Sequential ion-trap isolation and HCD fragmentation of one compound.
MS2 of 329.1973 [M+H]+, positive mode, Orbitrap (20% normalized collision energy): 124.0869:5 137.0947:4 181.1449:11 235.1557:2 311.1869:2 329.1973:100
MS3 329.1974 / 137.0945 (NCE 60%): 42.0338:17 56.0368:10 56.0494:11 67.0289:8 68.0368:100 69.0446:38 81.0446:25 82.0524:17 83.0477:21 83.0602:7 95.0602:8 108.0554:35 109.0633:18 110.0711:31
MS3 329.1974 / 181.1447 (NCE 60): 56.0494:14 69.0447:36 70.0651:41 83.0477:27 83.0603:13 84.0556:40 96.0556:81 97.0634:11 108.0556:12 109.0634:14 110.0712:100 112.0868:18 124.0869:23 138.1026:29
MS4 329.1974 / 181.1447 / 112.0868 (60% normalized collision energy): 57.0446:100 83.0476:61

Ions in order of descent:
C18H25N4O2+, minus C11H14NO2 gives C7H11N3+
C18H25N4O2+, minus C9H8O2 gives C9H17N4+, minus C4H7N gives C5H10N3+
formula	C18H24N4O2
smiles	CCn1ccnc1N1CCN(C(=O)C(C)Oc2ccccc2)CC1
